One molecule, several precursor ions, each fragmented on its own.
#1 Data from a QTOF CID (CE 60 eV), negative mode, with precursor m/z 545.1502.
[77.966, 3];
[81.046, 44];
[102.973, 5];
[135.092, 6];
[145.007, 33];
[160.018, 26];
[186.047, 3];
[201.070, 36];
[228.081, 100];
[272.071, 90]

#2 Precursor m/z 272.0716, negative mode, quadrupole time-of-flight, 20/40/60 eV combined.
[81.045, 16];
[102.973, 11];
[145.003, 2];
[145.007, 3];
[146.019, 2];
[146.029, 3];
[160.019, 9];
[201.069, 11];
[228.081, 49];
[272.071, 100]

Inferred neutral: 273.0787 from 545.1502 as [2M-H]-; 273.0789 from 272.0716 as [M-H]-
Question: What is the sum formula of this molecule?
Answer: C10H15N3O4S
Question: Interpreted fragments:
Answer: from the [M-H]- precursor, 228.081 C9H14N3O2S-, 201.069 C8H13N2O2S-, 160.019 C4H6N3O2S-, 102.973 C2HNO2S-, 81.045 C4H5N2-
Question: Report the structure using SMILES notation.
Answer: Cn1cc(S(=O)(=O)N2CCC(C(=O)O)CC2)cn1
